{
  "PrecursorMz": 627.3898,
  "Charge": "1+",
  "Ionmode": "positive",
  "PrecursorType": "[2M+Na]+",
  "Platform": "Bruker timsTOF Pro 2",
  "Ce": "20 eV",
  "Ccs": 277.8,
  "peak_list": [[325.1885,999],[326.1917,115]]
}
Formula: C18H26N2O2
Precursor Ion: C36H52N4NaO4+
Rdbe: 7
